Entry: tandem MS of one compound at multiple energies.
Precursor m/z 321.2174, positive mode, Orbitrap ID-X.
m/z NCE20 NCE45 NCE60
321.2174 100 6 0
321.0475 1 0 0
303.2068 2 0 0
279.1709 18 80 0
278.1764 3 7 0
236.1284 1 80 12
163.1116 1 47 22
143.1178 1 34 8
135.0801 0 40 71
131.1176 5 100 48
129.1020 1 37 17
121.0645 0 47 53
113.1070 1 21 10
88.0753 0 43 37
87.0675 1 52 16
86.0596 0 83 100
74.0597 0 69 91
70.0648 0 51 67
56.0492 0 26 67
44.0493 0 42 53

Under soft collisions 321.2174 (C18H29N2O3+) leads; under hard collisions 86.0596 (C4H8NO+) leads.
- Adduct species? [M+H]+
- Determine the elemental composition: C18H28N2O3
- Identify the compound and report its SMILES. Cc1ccc(C(C)C)c(OCC(=O)N2CCN(CCO)CC2)c1
